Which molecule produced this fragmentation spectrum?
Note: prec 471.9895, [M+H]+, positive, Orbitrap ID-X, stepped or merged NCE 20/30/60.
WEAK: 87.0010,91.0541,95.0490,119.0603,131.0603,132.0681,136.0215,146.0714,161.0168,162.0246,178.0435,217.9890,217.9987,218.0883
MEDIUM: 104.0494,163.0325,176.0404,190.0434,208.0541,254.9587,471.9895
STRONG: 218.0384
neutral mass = 470.9823
fragments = 254.9587 C9H8BrN2S+; 218.0384 C10H8N3OS+; 190.0434 C9H8N3S+; 176.0404 C9H8N2S+; 161.0168 C8H5N2S+
formula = C19H14BrN5OS2
rdbe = 15
groups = amide; thioether; benzene ring; thiazole; aryl bromide
smiles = O=C(CSc1ncn(-c2ccccc2)n1)Nc1nc(-c2ccc(Br)cc2)cs1
name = N-[4-(4-bromophenyl)-1,3-thiazol-2-yl]-2-[(1-phenyl-1H-1,2,4-triazol-3-yl)sulfanyl]acetamide
